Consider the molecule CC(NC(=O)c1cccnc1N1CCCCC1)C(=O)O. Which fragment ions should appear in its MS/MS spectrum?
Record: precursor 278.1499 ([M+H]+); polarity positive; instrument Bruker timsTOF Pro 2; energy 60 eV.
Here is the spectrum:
- MID (5–30 %): 116.0496	119.0611	121.0397	132.0678	147.0552	171.0920
- HIGH (> 30 %): 78.0341	92.0502	131.0602	133.0762	161.0713
CCS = 163.5
